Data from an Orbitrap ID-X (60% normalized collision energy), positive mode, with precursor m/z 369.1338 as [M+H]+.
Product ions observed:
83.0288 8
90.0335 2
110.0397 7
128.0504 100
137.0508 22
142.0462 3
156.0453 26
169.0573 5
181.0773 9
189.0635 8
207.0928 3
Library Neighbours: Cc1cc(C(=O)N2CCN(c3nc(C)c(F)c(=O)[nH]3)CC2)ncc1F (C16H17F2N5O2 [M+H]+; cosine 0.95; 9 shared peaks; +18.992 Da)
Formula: C17H16F4N4O
Fragments: 189.0635 C8H8F3N2+; 181.0773 C9H10FN2O+; 137.0508 C7H6FN2+
Smiles: FC(F)(F)c1ccc(N2CCN(C(=O)c3ncc(C)cc3F)CC2)nc1
